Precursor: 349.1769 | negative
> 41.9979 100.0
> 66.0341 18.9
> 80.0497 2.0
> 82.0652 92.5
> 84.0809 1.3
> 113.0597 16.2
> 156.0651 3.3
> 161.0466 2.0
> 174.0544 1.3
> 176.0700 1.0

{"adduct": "[M-H]-", "formula": "C18H26N2O5", "diagnostic_ions": "41.9979 = cyanate", "class": "Organic acids and derivatives / Carboxylic acids and derivatives", "smiles": "COc1cc2c(cc1OC)CN(C(=O)NC(CC(C)C)C(=O)O)CC2", "instrument": "Orbitrap ID-X", "collision_energy": "NCE 60"}
